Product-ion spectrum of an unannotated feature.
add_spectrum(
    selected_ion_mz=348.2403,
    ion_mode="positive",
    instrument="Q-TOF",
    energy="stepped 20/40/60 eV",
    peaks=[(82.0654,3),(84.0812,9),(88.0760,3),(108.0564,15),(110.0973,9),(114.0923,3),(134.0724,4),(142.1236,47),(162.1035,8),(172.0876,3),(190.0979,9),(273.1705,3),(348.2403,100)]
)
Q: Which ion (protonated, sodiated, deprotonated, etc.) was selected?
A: [M+H]+
Q: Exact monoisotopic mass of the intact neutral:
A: 347.2321
Q: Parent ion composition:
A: C18H30N5O2+
Q: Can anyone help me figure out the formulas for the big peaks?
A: 190.0979 C10H12N3O+, 162.1035 C9H12N3+, 142.1236 C8H16NO+, 134.0724 C7H8N3+, 110.0973 C7H12N+, 108.0564 C5H6N3+, 84.0812 C5H10N+, 82.0654 C5H8N+
Q: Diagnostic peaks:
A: 84.0812 = tetrahydropyridinium (piperidine type)
Q: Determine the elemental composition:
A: C18H29N5O2
Q: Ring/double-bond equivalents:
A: 7
Q: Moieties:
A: amide, methoxy, tertiary amine, aniline nitrogen, piperidine
Q: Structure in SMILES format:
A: COCCN1CCCC(NC(=O)C2CCN(c3cnccn3)CC2)C1
Q: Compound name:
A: N-[1-(2-methoxyethyl)piperidin-3-yl]-1-(pyrazin-2-yl)piperidine-4-carboxamide
